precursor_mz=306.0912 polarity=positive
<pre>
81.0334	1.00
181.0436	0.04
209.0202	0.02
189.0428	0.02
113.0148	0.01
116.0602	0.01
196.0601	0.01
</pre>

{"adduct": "[M+H]+", "formula": "C14H15N3O3S", "fragments": "181.0436 C8H9N2OS+; 81.0334 C5H5O+", "smiles": "c1(CN(C(=O)c2csc(NC(C)=O)n2)C2CC2)ccco1", "instrument": "Bruker timsTOF Pro 2", "collision_energy": "40 eV", "ccs": "165.9"}
